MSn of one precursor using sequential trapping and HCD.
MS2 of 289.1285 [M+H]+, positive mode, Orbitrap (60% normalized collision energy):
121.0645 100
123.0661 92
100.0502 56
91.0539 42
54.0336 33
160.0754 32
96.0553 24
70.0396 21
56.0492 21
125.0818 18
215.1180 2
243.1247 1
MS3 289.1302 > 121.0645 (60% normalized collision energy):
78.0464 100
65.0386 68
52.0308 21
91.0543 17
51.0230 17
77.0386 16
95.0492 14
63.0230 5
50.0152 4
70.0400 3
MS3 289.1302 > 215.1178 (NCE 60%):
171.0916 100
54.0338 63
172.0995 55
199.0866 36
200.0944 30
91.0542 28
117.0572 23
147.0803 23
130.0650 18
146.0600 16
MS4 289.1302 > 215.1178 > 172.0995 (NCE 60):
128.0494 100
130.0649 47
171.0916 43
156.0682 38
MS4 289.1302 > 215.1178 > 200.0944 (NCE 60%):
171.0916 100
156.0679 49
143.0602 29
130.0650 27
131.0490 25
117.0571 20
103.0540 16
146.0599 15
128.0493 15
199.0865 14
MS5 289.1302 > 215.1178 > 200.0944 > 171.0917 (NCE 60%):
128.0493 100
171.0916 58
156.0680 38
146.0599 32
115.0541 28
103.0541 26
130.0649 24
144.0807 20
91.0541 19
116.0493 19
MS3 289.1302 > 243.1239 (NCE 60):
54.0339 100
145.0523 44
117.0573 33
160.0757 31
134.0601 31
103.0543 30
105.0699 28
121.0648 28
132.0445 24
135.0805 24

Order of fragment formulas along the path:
C14H17N4O3+ -(C6H8N4O2)-> C8H9O+
C14H17N4O3+ -(CH2O2)-> C13H15N4O+
1. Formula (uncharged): C14H16N4O3
2. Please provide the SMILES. COc1cccc(C(O)C(=O)N2CCn3cnnc3C2)c1
